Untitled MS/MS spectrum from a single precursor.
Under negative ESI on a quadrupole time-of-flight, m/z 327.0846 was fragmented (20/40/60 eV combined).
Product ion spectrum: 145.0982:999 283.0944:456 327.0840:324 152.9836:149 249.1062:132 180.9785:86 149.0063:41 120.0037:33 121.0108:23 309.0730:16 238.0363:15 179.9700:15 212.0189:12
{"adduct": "[M-H]-", "formula": "C14H20N2O3S2", "smiles": "CN(C)CCN(CC(=O)O)C(=O)C1SCCc2sccc21"}
